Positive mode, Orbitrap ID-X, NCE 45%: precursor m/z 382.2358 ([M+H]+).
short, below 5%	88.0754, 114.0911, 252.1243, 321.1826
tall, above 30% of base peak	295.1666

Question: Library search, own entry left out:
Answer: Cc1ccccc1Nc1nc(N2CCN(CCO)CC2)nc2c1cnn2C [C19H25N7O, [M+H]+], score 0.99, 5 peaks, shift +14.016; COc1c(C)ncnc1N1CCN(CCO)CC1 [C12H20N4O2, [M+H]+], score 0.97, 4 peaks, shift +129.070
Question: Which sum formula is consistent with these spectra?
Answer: C20H27N7O
Question: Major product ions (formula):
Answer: 321.1826 C18H21N6+, 295.1666 C16H19N6+, 252.1243 C14H14N5+
Question: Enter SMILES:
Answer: c1cc(C)c(C)cc1Nc1nc(N2CCN(CCO)CC2)nc2c1cnn2C
